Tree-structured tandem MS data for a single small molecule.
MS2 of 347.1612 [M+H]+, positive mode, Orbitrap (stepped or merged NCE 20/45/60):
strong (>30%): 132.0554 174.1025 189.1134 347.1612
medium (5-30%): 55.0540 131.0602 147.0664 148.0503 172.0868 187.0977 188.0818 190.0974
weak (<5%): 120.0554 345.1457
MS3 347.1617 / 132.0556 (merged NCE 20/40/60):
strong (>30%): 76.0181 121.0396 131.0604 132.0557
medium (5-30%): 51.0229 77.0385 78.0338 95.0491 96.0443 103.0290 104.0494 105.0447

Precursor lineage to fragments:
C19H19N6O+, minus C12H13N3O gives C7H6N3+
FORMULA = C19H18N6O
SMILES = c1cnc2[nH]cc(Cc3nc(-c4ccnc(N5CCCC5)c4)no3)c2c1
